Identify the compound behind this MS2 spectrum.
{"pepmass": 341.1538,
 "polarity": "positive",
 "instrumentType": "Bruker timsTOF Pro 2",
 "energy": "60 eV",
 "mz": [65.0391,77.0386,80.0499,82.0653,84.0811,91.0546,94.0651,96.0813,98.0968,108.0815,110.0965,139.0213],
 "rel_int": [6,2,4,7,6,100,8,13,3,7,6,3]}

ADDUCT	[M+H]+
FORMULA	C16H24N2O4S
NAME	N-{[1-(2-methoxyacetyl)piperidin-3-yl]methyl}-4-methylbenzene-1-sulfonamide
SMILES	COCC(=O)N1CCCC(CNS(=O)(=O)c2ccc(C)cc2)C1
